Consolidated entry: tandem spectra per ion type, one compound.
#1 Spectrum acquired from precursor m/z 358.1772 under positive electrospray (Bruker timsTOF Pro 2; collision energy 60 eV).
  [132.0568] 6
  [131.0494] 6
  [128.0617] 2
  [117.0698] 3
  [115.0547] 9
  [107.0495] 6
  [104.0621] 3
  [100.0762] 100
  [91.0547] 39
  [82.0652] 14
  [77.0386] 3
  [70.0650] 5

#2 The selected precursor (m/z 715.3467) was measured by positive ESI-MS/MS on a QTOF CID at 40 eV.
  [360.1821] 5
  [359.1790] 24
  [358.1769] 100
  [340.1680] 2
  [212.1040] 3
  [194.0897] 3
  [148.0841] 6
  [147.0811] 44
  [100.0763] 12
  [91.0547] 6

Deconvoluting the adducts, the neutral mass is 357.1699 from 358.1772 as [M+H]+, 357.1697 from 715.3467 as [2M+H]+.
Top-ranked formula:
C19H23N3O4
Annotated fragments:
from the [2M+H]+ precursor, 358.1769 C19H24N3O4+; 212.1040 C9H14N3O3+; 147.0811 C10H11O+; 100.0763 C5H10NO+; 91.0547 C7H7+
Best-matching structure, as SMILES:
COc1ccccc1C1(NC(=O)c2coc(CN3CCC(O)C3)n2)CC1
Title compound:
2-{[(3S)-3-hydroxypyrrolidin-1-yl]methyl}-N-[1-(2-methoxyphenyl)cyclopropyl]-1,3-oxazole-4-carboxamide
